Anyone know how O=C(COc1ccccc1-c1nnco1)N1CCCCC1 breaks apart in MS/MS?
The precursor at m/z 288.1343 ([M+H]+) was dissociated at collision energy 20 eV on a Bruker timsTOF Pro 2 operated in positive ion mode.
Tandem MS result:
strong (>30%): 175.0506 [C9H7N2O2+] 203.0455 [C10H7N2O3+] 288.1348 [C15H18N3O3+]
weak (<5%): 112.0761 [C6H10NO+] 223.0342
Ion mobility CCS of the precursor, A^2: 163.9
